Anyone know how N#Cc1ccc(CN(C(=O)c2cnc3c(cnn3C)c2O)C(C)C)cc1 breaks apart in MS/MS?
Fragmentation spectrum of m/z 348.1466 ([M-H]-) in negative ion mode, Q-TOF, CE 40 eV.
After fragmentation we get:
m/z 146.036[3]; 147.044[100]; 175.039[17]; 245.047[3]; 260.069[3]; 272.057[17]; 286.073[2]; 287.081[37]; 305.091[6]; 306.098[4]; 330.136[2]
